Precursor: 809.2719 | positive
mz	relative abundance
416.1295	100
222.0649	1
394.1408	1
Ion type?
[2M+Na]+
Neutral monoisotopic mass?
393.1401
Which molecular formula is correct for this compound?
C21H17F2N5O
Instrument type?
Bruker timsTOF Pro 2
CE:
60 eV
Collision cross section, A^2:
283.3
